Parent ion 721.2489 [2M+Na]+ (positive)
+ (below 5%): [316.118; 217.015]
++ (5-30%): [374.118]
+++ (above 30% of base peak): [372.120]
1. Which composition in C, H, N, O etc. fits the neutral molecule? C16H20ClN5O2
2. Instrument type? Bruker timsTOF Pro 2
3. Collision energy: 40 eV
4. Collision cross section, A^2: 267.8
